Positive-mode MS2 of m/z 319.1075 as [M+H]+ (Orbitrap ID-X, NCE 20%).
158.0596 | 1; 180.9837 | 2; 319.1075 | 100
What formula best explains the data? C19H14N2O3. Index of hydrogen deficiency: 14. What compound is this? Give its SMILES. O=C(NCc1cncc(-c2ccoc2)c1)c1cc2ccccc2o1.
